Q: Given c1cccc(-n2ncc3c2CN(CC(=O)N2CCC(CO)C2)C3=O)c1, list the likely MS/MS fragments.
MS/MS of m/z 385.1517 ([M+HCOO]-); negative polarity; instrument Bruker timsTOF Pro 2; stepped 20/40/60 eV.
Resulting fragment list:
[141.045,5]  [196.052,11]  [210.067,35]  [238.062,3]  [339.147,100]
CCS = 191.1
